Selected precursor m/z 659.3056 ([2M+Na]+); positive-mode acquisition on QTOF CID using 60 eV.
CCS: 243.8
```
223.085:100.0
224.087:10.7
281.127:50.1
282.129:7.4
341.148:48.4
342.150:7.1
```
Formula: C17H22N2O4
Fragments: 281.127 C15H18N2NaO2+; 223.085 C12H12N2NaO+
Smiles: CC(=O)OC(C)(C)C(=O)NC1CC(C)N(c2ccccc2)C1=O
